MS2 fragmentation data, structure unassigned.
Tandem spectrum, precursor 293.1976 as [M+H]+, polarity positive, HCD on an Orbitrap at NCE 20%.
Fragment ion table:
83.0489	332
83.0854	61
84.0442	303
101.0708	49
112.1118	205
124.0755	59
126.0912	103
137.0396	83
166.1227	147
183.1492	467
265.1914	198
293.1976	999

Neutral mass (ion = [M+H]+): 293.1976 - 1.0073 = 292.1903 Da.
5 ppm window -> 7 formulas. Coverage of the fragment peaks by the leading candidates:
C8H24N10S -1.0 ppm, 23%
C15H24N4O2 +1.4 ppm, 96%
C12H25FN4O3 -2.6 ppm, 86%
C10H25ClN8 +4.3 ppm, 23%
C13H29N2O3P -4.3 ppm, 76%
Top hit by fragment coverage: C15H24N4O2 [+1.4 ppm, RDBE 6]
Main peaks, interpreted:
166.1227 C10H16NO+, loss of C5H9N3O
126.0912 C7H12NO+, loss of C8H13N3O
124.0755 C7H10NO+, loss of C8H15N3O
112.1118 C7H14N+, loss of C8H11N3O2
84.0442 C4H6NO+, loss of C11H19N3O
83.0854 C6H11+, loss of C9H14N4O2
83.0489 C5H7O+, loss of C10H18N4O
Which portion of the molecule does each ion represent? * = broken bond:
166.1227 *C1CCN(C2CCCCC2)C1=O
126.0912 *C(=O)N(*)C1CCCCC1
124.0755 *C(=O)N(*)C1CCCCC1
112.1118 *CN(*)C1CCCCC1
Candidate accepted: C1CCCCC1N1CCC(n2cc(CCCO)nn2)C1=O, C15H24N4O2.
